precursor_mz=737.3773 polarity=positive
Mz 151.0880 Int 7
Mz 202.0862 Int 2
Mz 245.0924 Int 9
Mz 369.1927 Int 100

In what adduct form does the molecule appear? [2M+H]+
State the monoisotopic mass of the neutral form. 368.1848
Chemical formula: C20H24N4O3
Parent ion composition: C40H49N8O6+
Give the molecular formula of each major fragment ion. 369.1927 C20H25N4O3+, 245.0924 C13H13N2O3+, 151.0880 C8H11N2O+
Molecular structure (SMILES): Cc1c(C(=O)N2CCc3c(cccc3N3CCOC3=O)C2)cnn1C(C)C
Which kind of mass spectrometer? Bruker timsTOF Pro 2
Collision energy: 40 eV
CCS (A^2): 265.6
